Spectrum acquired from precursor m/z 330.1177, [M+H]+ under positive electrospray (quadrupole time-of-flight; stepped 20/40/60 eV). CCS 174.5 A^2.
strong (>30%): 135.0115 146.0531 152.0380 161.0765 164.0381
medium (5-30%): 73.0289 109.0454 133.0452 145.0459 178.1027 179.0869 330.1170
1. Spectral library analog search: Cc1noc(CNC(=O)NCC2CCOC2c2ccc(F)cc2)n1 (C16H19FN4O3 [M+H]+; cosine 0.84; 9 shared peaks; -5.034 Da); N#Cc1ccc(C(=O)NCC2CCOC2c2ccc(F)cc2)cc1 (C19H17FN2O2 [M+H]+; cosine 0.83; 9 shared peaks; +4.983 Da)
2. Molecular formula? C15H20FNO4S
3. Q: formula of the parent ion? C15H21FNO4S+
4. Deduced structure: CS(=O)(=O)CCC(=O)NCC1CCOC1c1ccc(F)cc1
